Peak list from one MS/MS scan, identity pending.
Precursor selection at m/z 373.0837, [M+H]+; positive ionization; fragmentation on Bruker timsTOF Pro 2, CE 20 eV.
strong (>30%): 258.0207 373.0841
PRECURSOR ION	C16H16F3N2O3S+
FORMULA	C16H15F3N2O3S
SMILES	O=C(O)C1CCN(C(=O)CCc2nc3cc(C(F)(F)F)ccc3s2)C1
